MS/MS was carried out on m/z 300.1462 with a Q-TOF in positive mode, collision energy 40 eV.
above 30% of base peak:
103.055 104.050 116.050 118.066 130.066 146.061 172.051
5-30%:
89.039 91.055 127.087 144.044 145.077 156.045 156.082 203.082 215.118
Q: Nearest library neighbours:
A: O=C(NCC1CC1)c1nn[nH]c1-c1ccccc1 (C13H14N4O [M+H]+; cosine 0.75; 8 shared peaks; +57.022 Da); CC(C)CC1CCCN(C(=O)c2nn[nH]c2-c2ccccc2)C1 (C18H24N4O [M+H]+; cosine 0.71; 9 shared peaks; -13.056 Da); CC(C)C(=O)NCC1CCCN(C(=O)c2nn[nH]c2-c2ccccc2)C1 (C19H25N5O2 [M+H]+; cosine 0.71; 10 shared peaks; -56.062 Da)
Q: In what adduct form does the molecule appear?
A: [M+H]+
Q: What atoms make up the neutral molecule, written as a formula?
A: C15H17N5O2
Q: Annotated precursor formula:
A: C15H18N5O2+
Q: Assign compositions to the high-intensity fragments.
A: 172.051 C9H6N3O+; 127.087 C6H11N2O+
Q: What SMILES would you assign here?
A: CN1CCCN(C(=O)c2nn[nH]c2-c2ccccc2)CC1=O
